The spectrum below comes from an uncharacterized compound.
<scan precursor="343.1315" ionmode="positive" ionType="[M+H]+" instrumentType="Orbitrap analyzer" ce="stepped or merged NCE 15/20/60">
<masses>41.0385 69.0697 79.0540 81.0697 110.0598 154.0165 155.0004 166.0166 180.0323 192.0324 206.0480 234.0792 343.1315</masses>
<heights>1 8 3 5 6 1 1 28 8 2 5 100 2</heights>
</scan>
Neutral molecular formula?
C18H19ClN4O
Proposed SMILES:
Cc1cc(OCC2CCN(c3ncc(C#N)cc3Cl)CC2)ccn1
